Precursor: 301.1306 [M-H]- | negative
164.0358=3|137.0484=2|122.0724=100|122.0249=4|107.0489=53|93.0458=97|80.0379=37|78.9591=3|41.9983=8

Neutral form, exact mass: 302.1379
Composition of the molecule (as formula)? C15H18N4O3
Annotated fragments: 122.0724 C6H8N3-; 107.0489 C5H5N3-; 93.0458 C5H5N2-
Which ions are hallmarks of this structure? 41.9983 = cyanate
Ring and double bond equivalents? 9
Connectivity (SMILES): COc1ccc(NC(=O)N2CCc3nc[nH]c3C2)cc1OC
Compound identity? N-(3,4-DIMETHOXYPHENYL)-1H,4H,5H,6H,7H-IMIDAZO[4,5-C]PYRIDINE-5-CARBOXAMIDE
Instrument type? Orbitrap ID-X
CE: 60% (normalized)
